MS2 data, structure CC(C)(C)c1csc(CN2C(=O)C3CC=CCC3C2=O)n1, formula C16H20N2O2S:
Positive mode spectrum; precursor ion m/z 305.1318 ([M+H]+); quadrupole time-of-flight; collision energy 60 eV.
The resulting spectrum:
medium [5-30%]: 85.0109	91.0542	93.0699	97.0106	108.0808	127.0577	139.0455
tall [>30%]: 77.0385	79.0543	99.0265	113.0423	154.0689
Collision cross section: 168.7
